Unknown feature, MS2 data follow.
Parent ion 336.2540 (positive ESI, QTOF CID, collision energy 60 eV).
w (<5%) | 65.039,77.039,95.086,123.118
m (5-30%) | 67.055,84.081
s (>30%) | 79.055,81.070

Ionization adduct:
[M+H]+
Ion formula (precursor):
C20H34NO3+
To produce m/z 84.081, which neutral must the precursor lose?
C15H24O3
Best-fit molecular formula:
C20H33NO3
In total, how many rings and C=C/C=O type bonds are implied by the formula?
5
Does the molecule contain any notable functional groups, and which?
amide, piperidine
Which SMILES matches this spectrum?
O=C(C1CCC2(CCC2)CC1)N1CCC(OCC2CCOC2)CC1
Compound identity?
4-[(oxolan-3-yl)methoxy]-1-{spiro[3.5]nonane-7-carbonyl}piperidine
